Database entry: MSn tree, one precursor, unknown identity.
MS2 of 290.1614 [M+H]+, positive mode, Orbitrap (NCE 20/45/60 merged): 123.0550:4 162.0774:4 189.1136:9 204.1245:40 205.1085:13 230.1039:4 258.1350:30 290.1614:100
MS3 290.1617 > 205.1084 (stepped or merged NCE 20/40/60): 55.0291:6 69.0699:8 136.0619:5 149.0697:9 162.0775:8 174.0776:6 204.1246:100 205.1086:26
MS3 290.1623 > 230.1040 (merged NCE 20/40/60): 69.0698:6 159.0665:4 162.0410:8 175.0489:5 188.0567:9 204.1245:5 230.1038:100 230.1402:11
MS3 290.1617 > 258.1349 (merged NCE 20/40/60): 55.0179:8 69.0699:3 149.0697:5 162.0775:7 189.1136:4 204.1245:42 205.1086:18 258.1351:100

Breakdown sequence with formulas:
C14H20N5O2+ -(C4H7NO)-> C10H13N4O+
C14H20N5O2+ -(C3H8O)-> C11H12N5O+
C14H20N5O2+ -(CH4O)-> C13H16N5O+
Q: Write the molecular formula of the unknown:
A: C14H19N5O2
Q: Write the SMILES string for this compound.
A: COCCc1nc(-c2cnc(C3CCCC3)nc2N)no1
